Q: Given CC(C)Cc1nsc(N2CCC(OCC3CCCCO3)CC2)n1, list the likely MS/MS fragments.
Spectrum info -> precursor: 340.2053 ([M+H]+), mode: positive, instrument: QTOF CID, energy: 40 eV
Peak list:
mz = 108.0687 | abundance = 57 / mz = 109.0764 | abundance = 121 / mz = 114.0376 | abundance = 314 / mz = 116.0533 | abundance = 153 /
mz = 141.0485 | abundance = 294 | id = C6H9N2S+ / mz = 170.0751 | abundance = 999 | id = C7H12N3S+ / mz = 196.0907 | abundance = 71 | id = C9H14N3S+ / mz = 224.1220 | abundance = 863 | id = C11H18N3S+
CCS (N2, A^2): 183.1
